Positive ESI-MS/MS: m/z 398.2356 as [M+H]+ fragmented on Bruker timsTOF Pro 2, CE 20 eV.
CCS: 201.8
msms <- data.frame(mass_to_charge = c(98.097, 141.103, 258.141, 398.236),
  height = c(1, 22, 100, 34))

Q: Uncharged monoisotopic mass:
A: 397.2278
Q: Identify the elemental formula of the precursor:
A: C22H29FN5O+
Q: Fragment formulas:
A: 258.141 C15H17FN3+; 141.103 C7H13N2O+
Q: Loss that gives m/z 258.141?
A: C7H12N2O
Q: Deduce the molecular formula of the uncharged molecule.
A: C22H28FN5O
Q: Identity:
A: N-(azepan-3-yl)-4-[4-(4-fluorophenyl)pyrimidin-2-yl]piperidine-1-carboxamide
Q: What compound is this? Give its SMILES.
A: O=C(NC1CCCCNC1)N1CCC(c2nccc(-c3ccc(F)cc3)n2)CC1
